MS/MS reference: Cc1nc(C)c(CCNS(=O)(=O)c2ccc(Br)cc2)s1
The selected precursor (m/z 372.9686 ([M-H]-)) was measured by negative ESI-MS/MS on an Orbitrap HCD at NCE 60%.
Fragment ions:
strong (>30%): 78.9182 [Br-]
medium (5-30%): 85.0111 111.0141 [C5H5NS-] 218.9110 [C6H4BrO2S-] 233.9218 [C6H5BrNO2S-]
weak (<5%): 126.0376 [C6H8NS-] 169.9603 170.9442
